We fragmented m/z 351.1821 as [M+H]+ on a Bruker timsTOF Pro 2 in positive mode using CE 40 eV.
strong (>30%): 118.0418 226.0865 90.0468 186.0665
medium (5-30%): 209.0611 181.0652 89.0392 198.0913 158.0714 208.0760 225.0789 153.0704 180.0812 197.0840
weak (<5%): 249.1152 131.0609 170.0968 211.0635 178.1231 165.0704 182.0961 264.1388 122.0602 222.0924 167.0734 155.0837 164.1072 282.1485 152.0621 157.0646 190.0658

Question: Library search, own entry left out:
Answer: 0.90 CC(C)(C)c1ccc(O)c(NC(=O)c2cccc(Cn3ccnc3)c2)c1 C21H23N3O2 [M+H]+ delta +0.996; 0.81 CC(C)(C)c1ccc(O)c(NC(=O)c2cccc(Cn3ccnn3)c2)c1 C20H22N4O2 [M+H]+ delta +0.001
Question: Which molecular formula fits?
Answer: C20H22N4O2
Question: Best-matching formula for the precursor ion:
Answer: C20H23N4O2+
Question: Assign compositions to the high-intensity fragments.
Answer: 226.0865 C14H12NO2+, 209.0611 C14H9O2+, 208.0760 C14H10NO+, 198.0913 C13H12NO+, 186.0665 C10H8N3O+, 158.0714 C9H8N3+, 90.0468 C7H6+, 89.0392 C7H5+
Question: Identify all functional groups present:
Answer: amide, phenol, benzene ring
Question: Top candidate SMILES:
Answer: CC(C)(C)c1ccc(O)c(NC(=O)c2cccc(Cn3cncn3)c2)c1
